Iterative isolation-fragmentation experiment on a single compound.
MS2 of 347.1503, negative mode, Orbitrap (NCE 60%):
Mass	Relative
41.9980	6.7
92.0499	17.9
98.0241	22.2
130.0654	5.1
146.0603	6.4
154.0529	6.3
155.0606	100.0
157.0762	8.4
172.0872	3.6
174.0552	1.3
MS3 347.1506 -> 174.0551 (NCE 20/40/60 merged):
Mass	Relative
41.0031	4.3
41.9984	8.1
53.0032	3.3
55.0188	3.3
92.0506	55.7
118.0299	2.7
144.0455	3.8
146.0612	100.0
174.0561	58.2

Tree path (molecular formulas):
C20H19N4O2- -(C10H11N3)-> C10H8NO2-
Note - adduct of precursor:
[M-H]-
Composition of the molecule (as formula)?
C20H20N4O2
Proposed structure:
Cc1[nH]c2ccccc2c1C=NNC(=O)CCC(=O)Nc1ccccc1
